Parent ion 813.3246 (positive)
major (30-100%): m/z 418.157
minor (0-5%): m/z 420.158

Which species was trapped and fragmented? [2M+Na]+. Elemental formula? C22H25N3O2S. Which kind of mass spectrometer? Bruker timsTOF Pro 2. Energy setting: 20/40/60 eV combined. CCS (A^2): 278.2.
